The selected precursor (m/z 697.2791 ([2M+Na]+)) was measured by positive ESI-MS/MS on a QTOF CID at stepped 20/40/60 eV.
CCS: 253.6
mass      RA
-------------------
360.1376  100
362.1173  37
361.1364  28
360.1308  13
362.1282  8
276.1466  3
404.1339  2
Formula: C16H23N3O3S
Precursor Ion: C32H46N6NaO6S2+
Smiles: O=C(c1ccccc1)N1CCN(S(=O)(=O)N2CCCCC2)CC1
